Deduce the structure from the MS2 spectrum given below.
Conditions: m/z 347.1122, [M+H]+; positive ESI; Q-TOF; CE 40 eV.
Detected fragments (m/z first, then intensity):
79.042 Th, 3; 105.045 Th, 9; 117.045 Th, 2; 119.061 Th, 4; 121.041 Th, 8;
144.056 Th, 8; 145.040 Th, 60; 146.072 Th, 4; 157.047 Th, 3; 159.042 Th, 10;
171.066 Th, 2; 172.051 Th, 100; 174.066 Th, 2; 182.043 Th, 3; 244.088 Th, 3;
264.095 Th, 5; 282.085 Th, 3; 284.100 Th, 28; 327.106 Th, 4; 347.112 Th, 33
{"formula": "C17H13F3N4O", "smiles": "O=C(NCc1cccc(C(F)(F)F)c1)c1cnn(-c2cccnc2)c1"}
